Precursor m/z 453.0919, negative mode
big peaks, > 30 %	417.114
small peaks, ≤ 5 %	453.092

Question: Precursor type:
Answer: [M+Cl]-
Question: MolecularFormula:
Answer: C20H20ClFN4O3
Question: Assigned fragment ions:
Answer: 417.114 C20H19ClFN4O3-
Question: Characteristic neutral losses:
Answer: ClH (hydrogen chloride) to 417.114
Question: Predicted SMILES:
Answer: COc1ccc(F)c2[nH]c(C(=O)NC3CCN(C(=O)c4cc(Cl)c[nH]4)CC3)cc12
Question: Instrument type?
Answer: Orbitrap ID-X
Question: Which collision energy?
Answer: NCE 15%
